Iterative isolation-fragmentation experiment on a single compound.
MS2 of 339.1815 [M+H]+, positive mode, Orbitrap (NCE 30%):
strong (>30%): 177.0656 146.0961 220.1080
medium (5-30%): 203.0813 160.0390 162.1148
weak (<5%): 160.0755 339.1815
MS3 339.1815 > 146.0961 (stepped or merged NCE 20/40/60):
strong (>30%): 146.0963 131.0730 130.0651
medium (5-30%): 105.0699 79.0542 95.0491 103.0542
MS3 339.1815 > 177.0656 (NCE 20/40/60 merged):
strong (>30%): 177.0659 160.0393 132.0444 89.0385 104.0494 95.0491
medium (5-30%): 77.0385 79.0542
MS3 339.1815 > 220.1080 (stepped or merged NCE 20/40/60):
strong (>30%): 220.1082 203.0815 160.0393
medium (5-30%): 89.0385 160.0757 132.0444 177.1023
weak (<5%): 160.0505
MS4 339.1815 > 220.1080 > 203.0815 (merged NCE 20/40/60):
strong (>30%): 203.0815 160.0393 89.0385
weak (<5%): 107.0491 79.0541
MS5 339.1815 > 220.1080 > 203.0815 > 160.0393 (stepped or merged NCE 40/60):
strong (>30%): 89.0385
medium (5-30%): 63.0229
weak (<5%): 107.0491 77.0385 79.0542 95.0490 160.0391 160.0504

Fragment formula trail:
C19H23N4O2+ -(C9H11N3O2)-> C10H12N+
C19H23N4O2+ -(C10H14N2)-> C9H9N2O2+
C19H23N4O2+ -(C8H9N)-> C11H14N3O2+ -(H3N)-> C11H11N2O2+ -(C2H5N)-> C9H6NO2+
Predicted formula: C19H22N4O2. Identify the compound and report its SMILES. CN1CCN(C(=O)c2ccc(CNC(N)=O)cc2)Cc2ccccc21.
